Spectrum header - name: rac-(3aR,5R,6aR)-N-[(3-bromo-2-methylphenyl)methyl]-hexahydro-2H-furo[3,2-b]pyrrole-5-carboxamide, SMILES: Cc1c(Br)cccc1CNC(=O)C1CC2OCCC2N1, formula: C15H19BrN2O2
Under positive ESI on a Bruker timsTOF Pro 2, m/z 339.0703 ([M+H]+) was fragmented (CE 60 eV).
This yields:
• 77.039=7 [C6H5+]
• 78.034=4 [C5H4N+]
• 78.046=4 [C6H6+]
• 84.081=3 [C5H10N+]
• 93.058=7 [C6H7N+]
• 94.065=100 [C6H8N+]
• 95.048=3 [C6H7O+]
• 103.054=6 [C8H7+]
• 104.062=8 [C8H8+]
• 112.076=32 [C6H10NO+]
• 182.981=8 [C8H8Br+]
Collision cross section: 174.0
